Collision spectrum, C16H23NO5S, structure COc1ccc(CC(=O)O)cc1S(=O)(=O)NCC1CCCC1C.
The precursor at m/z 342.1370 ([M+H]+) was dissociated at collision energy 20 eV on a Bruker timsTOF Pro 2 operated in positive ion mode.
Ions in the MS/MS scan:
**s, 30-100%** 229.0171 [C9H9O5S+]
**m, 5-30%** 97.1015 [C7H13+] 231.0151 246.0436 [C9H12NO5S+]
**w, 0-5%** 181.0503 342.1379 [C16H24NO5S+]
CCS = 180.1
